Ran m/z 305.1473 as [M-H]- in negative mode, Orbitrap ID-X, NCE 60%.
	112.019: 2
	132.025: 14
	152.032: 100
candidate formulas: C9H22ClF3N6 (-0.3 ppm), C17H20F2N2O (+0.7 ppm), C11H22N4O6 (+2.1 ppm), C12H18N8O2 (-2.3 ppm), C20H19FN2 (+4.4 ppm); 13 CHNOPSFCl formulas within 5 ppm
formula: C17H20F2N2O
fragments: 152.032 C8H4F2N-; 132.025 C8H3FN-
smiles: CC1(C)CCC(NC(=O)c2cc3c(F)cc(F)cc3[nH]2)CC1
